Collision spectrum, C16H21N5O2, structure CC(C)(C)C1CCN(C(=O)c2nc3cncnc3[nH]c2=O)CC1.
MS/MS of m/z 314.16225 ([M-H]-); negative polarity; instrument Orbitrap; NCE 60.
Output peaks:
(147.03089,100)[C6H3N4O-] (160.03869,80) (119.03603,51)[C5H3N4-] (314.16192,33)[C16H20N5O2-] (132.04384,24)[C6H4N4-] (286.16697,16)[C15H20N5O-] (188.05731,16)[C8H6N5O-] (120.02005,10)
